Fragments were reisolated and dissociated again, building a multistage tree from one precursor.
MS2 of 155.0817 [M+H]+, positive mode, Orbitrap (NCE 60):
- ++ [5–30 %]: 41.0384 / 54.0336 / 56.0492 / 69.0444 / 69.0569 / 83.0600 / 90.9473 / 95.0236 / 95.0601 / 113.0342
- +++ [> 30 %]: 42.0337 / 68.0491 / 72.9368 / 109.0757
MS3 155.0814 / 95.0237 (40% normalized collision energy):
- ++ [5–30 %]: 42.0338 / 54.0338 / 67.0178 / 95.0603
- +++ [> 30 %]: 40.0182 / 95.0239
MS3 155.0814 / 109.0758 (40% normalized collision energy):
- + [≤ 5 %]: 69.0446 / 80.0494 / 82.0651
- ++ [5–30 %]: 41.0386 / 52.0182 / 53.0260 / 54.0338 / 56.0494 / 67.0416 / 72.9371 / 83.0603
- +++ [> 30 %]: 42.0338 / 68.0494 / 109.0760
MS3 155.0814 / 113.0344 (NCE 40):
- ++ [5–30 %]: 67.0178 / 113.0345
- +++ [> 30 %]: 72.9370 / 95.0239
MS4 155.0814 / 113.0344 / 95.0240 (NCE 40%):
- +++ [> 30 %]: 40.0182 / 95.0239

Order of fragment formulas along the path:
C7H11N2O2+, minus C3H8O gives C4H3N2O+
C7H11N2O2+, minus CH2O2 gives C6H9N2+
C7H11N2O2+, minus C3H6 gives C4H5N2O2+, minus H2O gives C4H3N2O+
- Formula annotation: C7H10N2O2
- Translate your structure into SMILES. Cc1n[nH]c(C)c1CC(=O)O
